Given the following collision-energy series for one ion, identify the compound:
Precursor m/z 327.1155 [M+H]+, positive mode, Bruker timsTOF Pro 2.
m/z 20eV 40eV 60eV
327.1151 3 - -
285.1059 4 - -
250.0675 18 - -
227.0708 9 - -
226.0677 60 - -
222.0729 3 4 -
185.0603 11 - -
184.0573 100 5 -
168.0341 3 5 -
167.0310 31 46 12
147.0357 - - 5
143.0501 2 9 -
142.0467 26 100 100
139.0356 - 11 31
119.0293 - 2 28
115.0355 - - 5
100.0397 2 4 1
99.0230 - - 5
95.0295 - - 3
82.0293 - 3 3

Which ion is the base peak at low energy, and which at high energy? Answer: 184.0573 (C9H8F2NO+) and 142.0467 (C7H6F2N+), respectively.
- Fragment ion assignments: 250.0675 C13H10F2NO2+, 226.0677 C11H10F2NO2+, 184.0573 C9H8F2NO+, 167.0310 C9H5F2O+, 142.0467 C7H6F2N+, 139.0356 C8H5F2+, 119.0293 C8H4F+
- what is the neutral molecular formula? C15H16F2N2O4
- SMILES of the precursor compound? CC(=O)NC(CC(=O)NC1(C(=O)O)CC1)c1c(F)cccc1F
